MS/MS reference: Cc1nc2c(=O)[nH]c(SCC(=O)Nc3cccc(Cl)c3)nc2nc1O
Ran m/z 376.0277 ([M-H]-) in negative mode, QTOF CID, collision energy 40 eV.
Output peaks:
1) 134.036,23
2) 150.031,31
3) 151.007,971
4) 177.042,818 <C7H5N4O2->
5) 193.037,42
6) 209.014,337 <C7H5N4O2S->
7) 221.014,60 <C8H5N4O2S->
8) 223.029,281 <C8H7N4O2S->
9) 249.008,47
10) 302.045,999
Collision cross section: 185.0
